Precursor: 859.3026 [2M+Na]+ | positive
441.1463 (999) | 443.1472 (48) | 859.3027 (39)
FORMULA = C21H26N2O5S
INSTRUMENT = Bruker timsTOF Pro 2
COLLISION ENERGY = 20 eV
CCS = 275.9
